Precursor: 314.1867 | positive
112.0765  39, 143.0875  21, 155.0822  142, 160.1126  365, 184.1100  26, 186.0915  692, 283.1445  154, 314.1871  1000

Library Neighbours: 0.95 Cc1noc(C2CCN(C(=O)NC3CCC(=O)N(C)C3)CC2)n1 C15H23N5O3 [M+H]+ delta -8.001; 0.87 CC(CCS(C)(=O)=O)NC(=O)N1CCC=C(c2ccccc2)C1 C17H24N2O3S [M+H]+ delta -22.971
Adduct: [M+H]+
Neutral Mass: 313.1790
Formula: C18H23N3O2
Fragments: 283.1445 C17H19N2O2+, 186.0915 C12H12NO+, 160.1126 C11H14N+, 155.0822 C7H11N2O2+, 112.0765 C6H10NO+
Neutral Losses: CH5N (methylamine) to 283.1445
Smiles: CN1CC(NC(=O)N2CCC=C(c3ccccc3)C2)CCC1=O
Instrument: Bruker timsTOF Pro 2
Collision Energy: 20 eV
Ccs: 181.7
